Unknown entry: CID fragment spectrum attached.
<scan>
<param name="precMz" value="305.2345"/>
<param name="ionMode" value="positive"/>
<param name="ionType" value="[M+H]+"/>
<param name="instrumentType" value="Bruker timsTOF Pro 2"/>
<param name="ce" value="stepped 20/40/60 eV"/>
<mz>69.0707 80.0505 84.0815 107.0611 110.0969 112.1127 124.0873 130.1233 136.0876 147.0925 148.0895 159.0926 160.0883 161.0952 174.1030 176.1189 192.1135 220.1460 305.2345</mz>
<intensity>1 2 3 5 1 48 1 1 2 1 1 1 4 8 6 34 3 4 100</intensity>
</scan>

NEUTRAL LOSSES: C5H11N (piperidine) to 220.1460
FORMULA: C17H28N4O
SMILES: Cc1cnc(N2CCC(OCCN3CCCCC3)C2)nc1C
NAME: 4,5-dimethyl-2-{3-[2-(piperidin-1-yl)ethoxy]pyrrolidin-1-yl}pyrimidine
